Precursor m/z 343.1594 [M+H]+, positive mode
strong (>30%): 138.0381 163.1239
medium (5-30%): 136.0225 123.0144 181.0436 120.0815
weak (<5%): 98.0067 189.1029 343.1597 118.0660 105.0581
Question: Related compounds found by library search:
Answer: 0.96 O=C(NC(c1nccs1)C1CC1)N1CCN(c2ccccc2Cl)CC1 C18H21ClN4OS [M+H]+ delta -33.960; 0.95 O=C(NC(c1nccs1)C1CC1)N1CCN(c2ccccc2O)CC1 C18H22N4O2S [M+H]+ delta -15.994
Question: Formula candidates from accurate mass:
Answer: C18H22N4OS (+2.0 ppm), C16H24FN2O3P (+3.7 ppm), C12H25Cl2FN6 (+5.7 ppm), C10H21ClF2N8O (+7.7 ppm); 54 CHNOPSFCl formulas within 10 ppm
Question: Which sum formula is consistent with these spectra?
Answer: C18H22N4OS
Question: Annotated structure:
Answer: O=C(NC(c1nccs1)C1CC1)N1CCN(c2ccccc2)CC1
Question: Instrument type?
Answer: Bruker timsTOF Pro 2
Question: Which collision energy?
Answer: 20/40/60 eV combined
Question: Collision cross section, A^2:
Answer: 186.4
